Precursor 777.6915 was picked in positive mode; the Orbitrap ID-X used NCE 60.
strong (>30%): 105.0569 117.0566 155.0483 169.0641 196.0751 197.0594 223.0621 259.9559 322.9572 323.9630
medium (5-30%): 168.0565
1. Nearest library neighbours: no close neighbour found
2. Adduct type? [M+H]+
3. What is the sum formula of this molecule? C15H11I4NO4
4. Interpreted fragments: 259.9559 C8H7INO+
5. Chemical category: Amino acids, peptides, and analogues
6. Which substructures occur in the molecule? carboxylic acid; phenol; primary amine; benzene ring
7. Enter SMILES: NC(Cc1cc(I)c(Oc2cc(I)c(O)c(I)c2)c(I)c1)C(=O)O
8. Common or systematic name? L-thyroxine
9. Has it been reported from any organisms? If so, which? Homo sapiens
